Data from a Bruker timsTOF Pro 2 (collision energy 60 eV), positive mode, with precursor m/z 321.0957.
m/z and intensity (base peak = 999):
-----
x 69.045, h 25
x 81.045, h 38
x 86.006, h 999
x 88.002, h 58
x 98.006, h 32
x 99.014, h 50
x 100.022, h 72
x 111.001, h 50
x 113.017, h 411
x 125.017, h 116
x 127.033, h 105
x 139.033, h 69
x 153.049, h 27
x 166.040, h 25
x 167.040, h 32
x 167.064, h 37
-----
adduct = [M+H]+
precursor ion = C13H17N6S2+
formula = C13H16N6S2
rdbe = 9
smiles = Cc1cn2nc(N3CCN(c4nccs4)C(C)C3)sc2n1
